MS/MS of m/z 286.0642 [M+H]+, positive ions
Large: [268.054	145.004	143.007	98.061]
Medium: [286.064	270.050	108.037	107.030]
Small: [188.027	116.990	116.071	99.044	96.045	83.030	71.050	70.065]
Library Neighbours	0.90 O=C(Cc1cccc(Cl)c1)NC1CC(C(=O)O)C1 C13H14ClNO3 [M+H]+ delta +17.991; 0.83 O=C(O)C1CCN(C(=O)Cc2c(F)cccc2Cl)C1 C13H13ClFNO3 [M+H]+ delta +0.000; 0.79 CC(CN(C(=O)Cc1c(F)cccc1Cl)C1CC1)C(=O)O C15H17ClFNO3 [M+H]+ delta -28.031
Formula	C13H13ClFNO3
Fragments	268.054 C13H12ClFNO2+, 143.007 C7H5ClF+, 116.071 C5H10NO2+, 108.037 C7H5F+, 107.030 C7H4F+, 98.061 C5H8NO+
Neutral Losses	H2O (water) to 268.054
Groups	carboxylic acid; amide; benzene ring; aryl fluoride; aryl chloride
Smiles	Fc1ccc(CC(=O)NC2CC(C(=O)O)C2)c(Cl)c1
Instrument	Bruker timsTOF Pro 2
Collision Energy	20/40/60 eV combined
Ccs	159.9
